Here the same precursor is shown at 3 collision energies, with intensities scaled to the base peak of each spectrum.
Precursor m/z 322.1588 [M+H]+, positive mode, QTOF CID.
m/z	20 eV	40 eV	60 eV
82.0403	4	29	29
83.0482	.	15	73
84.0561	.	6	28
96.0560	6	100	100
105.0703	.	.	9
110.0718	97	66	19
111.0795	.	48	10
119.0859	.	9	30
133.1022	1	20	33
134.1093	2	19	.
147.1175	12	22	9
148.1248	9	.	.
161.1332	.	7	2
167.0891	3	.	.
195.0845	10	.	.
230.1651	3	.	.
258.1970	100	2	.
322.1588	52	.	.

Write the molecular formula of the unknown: C16H23N3O2S
Enter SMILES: CCn1ncnc1CS(=O)(=O)c1c(C)c(C)c(C)c(C)c1C
